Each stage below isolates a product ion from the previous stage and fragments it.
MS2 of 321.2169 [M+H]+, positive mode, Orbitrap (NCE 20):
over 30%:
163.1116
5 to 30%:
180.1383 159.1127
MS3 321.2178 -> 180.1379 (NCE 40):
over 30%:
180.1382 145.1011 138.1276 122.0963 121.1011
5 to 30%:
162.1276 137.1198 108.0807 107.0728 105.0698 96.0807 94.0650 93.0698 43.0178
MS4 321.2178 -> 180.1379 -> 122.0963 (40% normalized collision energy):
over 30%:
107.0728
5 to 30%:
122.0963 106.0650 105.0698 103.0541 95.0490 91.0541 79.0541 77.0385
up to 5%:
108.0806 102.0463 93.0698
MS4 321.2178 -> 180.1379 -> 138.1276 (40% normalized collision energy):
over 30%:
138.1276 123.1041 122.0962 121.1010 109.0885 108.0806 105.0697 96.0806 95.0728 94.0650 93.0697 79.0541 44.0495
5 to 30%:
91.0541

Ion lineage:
C18H29N2O3+ -(C7H11NO2)-> C11H18NO+ -(C3H6O)-> C8H12N+
C18H29N2O3+ -(C7H11NO2)-> C11H18NO+ -(C2H2O)-> C9H16N+
Write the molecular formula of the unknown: C18H28N2O3. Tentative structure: C1(O)CCC(NC(=O)NC2CC(C)(C)Cc3oc(C)cc32)CC1.
